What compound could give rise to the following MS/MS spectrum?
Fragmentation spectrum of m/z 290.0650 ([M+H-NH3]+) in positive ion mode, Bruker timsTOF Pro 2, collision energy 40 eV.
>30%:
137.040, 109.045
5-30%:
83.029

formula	C15H15FN2O2S
smiles	Cc1ccc(F)cc1C(=O)Nc1sc(C)c(C)c1C(N)=O
